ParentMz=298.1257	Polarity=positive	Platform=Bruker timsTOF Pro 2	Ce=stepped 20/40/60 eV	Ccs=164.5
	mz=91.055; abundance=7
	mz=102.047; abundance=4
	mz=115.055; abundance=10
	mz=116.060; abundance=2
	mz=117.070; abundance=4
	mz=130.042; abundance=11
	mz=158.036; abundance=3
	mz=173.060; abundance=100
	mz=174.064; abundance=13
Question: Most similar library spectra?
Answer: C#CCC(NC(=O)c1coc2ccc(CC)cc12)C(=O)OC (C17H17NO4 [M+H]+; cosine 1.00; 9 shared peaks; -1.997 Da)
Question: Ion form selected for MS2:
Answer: [M+H]+
Question: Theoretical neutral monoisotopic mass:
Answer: 297.1176
Question: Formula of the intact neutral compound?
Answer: C15H17F2NO3
Question: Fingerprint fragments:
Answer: 91.055 = benzyl/tropylium
Question: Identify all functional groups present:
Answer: amide; alcohol; benzene ring; furan
Question: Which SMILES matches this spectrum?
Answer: CCc1ccc2occ(C(=O)NC(CCO)C(F)F)c2c1
